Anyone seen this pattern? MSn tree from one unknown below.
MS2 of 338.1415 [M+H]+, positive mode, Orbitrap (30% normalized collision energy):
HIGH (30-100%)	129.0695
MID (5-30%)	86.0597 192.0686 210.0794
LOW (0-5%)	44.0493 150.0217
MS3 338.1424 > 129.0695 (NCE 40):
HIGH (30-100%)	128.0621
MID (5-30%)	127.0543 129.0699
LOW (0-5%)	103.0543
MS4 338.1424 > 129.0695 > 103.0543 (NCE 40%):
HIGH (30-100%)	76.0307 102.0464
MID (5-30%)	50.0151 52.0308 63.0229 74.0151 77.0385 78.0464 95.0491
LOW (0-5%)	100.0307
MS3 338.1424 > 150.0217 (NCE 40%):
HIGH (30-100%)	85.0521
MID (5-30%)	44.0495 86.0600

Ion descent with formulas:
C17H24NO4S+ -(C7H15NO4S)-> C10H9+ -(C2H2)-> C8H7+
C17H24NO4S+ -(C13H16O)-> C4H8NO3S+
- State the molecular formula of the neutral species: C17H23NO4S
- Give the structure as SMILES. C(C(=O)N1CCOC2(CCc3ccccc32)C1)S(=O)(=O)C(C)C
